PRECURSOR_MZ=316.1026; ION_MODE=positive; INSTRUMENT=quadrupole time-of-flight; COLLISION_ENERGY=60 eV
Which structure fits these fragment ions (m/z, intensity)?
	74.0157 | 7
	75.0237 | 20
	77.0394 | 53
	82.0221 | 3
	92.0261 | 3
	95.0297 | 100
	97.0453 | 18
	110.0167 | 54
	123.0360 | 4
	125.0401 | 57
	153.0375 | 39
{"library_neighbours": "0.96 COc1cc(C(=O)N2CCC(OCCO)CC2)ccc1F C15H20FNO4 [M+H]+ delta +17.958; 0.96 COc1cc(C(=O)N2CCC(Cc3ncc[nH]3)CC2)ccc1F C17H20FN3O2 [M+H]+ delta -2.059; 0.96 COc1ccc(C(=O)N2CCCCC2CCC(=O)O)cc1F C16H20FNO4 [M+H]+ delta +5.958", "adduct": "[M+H]+", "formula": "C14H18FNO4S", "fragments": "125.0401 C7H6FO+; 110.0167 C6H3FO+; 95.0297 C6H4F+", "smiles": "COc1cc(C(=O)N(C)CC2CCS(=O)(=O)C2)ccc1F"}
